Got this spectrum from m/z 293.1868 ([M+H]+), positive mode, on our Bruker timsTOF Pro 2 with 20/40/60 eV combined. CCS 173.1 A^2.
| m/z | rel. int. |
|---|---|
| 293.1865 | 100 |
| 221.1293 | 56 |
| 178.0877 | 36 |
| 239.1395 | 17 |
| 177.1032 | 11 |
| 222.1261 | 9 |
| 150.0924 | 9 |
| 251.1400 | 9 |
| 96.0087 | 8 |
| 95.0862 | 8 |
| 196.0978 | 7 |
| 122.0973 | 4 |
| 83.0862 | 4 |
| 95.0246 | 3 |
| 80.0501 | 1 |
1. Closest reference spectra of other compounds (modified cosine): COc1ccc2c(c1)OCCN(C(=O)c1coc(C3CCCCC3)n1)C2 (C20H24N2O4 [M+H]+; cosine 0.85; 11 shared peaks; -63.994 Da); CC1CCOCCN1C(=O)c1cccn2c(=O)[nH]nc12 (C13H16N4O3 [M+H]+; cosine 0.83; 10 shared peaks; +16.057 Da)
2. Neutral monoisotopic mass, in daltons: 292.1787
3. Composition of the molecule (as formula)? C16H24N2O3
4. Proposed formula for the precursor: C16H25N2O3+
5. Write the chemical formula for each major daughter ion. 239.1395 C12H19N2O3+; 221.1293 C12H17N2O2+; 178.0877 C10H12NO2+; 177.1032 C10H13N2O+; 150.0924 C9H12NO+
6. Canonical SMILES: O=C(c1coc(C2CCCCC2)n1)N1CCOCCC1C
